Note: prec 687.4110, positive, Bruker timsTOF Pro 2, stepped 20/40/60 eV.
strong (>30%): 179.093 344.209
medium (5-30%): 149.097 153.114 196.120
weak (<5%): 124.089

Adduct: [2M+H]+
Formula: C18H25N5O2
Fragments: 344.209 C18H26N5O2+; 179.093 C8H11N4O+; 153.114 C7H13N4+
Smiles: COc1ccc(C)cc1C(C)NC(=O)NCCc1nnc2n1CCC2
Name: 1-[1-(2-methoxy-5-methylphenyl)ethyl]-3-(2-{5H,6H,7H-pyrrolo[2,1-c][1,2,4]triazol-3-yl}ethyl)urea
